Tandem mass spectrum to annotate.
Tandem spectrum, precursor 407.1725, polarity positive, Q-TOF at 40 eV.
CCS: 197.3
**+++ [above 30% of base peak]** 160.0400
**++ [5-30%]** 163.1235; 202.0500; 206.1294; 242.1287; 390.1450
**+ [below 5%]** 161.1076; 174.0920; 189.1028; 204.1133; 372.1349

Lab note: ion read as [M+H]+, so M = 407.1725 - 1.0073 = 406.1652 Da.
10 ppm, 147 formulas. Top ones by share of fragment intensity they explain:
C15H22N10O2S +1.1 ppm, 100%
C20H27N2O5P -1.3 ppm, 100%
C22H22N4O4 +2.8 ppm, 99%
Equal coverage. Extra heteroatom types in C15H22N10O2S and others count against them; C22H22N4O4 stands (+2.8 ppm, RDBE 14).
Fragment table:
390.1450 C22H20N3O4+, loss of ammonia (H3N)
242.1287 C14H16N3O+, loss of C8H7NO3
206.1294 C11H16N3O+, loss of C11H7NO3
202.0500 C11H8NO3+, loss of C11H15N3O
189.1028 C11H13N2O+, loss of C11H10N2O3
163.1235 C10H15N2+, loss of C12H8N2O4
160.0400 C9H6NO2+, loss of C13H17N3O2
Substructures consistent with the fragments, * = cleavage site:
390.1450 *C(=O)c1ccc(N2CCCC2)c(NC(=O)CCN2C(=O)c3ccccc3C2=O)c1
206.1294 *Nc1cc(C(N)=O)ccc1N1CCCC1
202.0500 *C(=O)CCN1C(=O)c2ccccc2C1=O
189.1028 *c1cc(C(N)=O)ccc1N1CCCC1
All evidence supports C22H22N4O4 with the connectivity O=C1c2ccccc2C(=O)N1CCC(=O)Nc1cc(C(N)=O)ccc1N1CCCC1.
Other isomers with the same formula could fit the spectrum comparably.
